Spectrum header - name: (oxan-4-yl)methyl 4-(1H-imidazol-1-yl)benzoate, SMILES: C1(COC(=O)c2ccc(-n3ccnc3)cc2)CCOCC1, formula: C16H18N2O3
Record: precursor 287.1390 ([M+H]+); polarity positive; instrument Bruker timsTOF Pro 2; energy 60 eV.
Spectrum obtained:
189.0665 73 C10H9N2O2+
148.0399 24
145.0768 32 C9H9N2+
144.0682 7 C9H8N2+
143.0607 19 C9H7N2+
118.0655 37
117.0579 56
116.0501 20
104.0500 40
91.0548 100 C7H7+
Ion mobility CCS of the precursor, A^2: 180.3
